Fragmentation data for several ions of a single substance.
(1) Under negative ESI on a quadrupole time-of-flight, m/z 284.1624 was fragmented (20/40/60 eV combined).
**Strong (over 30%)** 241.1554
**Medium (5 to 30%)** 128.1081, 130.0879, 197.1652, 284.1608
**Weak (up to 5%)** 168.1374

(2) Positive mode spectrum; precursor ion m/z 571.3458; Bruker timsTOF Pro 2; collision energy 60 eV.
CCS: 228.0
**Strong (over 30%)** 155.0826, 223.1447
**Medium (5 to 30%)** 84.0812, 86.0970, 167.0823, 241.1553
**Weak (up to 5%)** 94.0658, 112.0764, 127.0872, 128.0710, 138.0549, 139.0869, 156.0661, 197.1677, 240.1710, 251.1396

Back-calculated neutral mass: 285.1697 from 284.1624 as [M-H]-, 285.1693 from 571.3458 as [2M+H]+.
Candidate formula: C13H23N3O4. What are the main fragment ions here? from the [M-H]- precursor, 241.1554 C12H21N2O3-; 197.1652 C11H21N2O-; 130.0879 C6H12NO2-; 128.1081 C7H14NO-. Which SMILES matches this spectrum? CC(C)CC(NC(=O)C1CCCN(C(N)=O)C1)C(=O)O.
